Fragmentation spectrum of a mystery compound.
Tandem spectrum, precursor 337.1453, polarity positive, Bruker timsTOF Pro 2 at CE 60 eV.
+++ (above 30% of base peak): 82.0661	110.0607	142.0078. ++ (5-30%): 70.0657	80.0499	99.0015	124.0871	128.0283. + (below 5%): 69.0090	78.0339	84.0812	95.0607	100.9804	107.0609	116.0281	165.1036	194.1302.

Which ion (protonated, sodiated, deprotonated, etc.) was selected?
[M+H]+
What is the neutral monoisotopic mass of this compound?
336.1368
What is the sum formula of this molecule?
C14H20N6O2S
rdbe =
8
Annotated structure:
Cc1nnc(NC(=O)CN2CCCC2c2noc(C(C)C)n2)s1
